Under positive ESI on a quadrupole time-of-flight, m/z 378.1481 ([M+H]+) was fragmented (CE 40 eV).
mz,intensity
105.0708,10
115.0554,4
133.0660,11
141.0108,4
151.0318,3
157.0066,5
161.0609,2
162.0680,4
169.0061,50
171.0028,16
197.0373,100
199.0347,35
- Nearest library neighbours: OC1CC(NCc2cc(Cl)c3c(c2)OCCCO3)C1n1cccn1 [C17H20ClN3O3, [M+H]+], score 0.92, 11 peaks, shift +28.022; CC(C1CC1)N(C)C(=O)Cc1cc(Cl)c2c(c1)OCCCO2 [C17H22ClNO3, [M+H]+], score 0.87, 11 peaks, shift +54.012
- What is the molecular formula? C20H24ClNO4
- Parent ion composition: C20H25ClNO4+
- Propose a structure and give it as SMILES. COc1ccc(CCNCc2cc(Cl)c3c(c2)OCCCO3)cc1OC
